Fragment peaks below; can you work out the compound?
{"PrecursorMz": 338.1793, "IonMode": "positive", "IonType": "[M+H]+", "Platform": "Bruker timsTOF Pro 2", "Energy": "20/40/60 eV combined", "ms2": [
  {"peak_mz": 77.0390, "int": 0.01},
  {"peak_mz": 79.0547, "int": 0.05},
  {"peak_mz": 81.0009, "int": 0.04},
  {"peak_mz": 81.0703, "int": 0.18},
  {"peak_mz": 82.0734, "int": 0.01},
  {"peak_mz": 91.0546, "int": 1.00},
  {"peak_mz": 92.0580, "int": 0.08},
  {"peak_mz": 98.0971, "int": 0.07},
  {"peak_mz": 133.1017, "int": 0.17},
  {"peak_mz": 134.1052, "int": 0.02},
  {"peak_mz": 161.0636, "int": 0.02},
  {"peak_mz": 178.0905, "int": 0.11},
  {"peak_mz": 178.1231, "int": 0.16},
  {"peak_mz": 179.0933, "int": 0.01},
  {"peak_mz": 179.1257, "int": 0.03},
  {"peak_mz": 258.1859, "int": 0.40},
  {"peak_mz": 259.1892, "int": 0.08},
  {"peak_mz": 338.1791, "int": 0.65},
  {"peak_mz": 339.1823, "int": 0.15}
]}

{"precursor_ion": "C18H28NO3S+", "fragments": "258.1859 C17H24NO+; 91.0546 C7H7+; 81.0703 C6H9+", "formula": "C18H27NO3S", "smiles": "CCCC(C(=O)NC1CCCC(S(C)(=O)=O)C1)c1ccccc1"}
